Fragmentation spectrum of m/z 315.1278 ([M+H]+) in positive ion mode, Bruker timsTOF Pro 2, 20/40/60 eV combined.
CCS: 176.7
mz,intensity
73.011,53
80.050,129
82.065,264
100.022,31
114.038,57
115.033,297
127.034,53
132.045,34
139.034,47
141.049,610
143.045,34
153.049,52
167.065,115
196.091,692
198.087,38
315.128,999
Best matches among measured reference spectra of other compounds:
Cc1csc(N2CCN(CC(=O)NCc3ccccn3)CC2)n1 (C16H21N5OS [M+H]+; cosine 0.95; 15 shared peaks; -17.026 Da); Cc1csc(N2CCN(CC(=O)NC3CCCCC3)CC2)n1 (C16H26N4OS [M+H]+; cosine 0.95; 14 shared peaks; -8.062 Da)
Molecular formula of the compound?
C16H18N4OS
Elemental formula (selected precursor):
C16H19N4OS+
Major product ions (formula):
196.091 C9H14N3S+; 167.065 C8H11N2S+; 153.049 C7H9N2S+; 141.049 C6H9N2S+; 127.034 C5H7N2S+; 115.033 C4H7N2S+; 82.065 C5H8N+; 80.050 C5H6N+
Which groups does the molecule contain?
tertiary amine; benzene ring; piperazine; thiazole
Can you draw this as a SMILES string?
Cc1csc(N2CCN(Cc3nc4ccccc4o3)CC2)n1
Q: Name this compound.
2-{[4-(4-methyl-1,3-thiazol-2-yl)piperazin-1-yl]methyl}-1,3-benzoxazole
